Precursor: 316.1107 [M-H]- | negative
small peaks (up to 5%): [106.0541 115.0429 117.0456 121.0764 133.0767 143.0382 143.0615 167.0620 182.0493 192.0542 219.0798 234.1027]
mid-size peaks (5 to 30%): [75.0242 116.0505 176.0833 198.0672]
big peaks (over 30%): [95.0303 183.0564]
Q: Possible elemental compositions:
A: C16H16FN3O3 (+1.3 ppm), C13H17F2N3O4 (-2.3 ppm), C11H25ClNO5P (+6.6 ppm), C16H16F5N (-7.3 ppm), C12H12FN9O (+9.8 ppm); 50 CHNOPSFCl formulas within 10 ppm
Q: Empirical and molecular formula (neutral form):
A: C16H16FN3O3
Q: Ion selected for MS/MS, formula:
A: C16H15FN3O3-
Q: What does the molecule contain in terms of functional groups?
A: carboxylic acid, amide, benzene ring, piperidine, pyrazole, aryl fluoride
Q: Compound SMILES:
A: O=C(O)c1cn[nH]c1C1CCCCN1C(=O)c1ccccc1F
Q: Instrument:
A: Bruker timsTOF Pro 2
Q: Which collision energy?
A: 40 eV
Q: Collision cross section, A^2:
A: 167.9
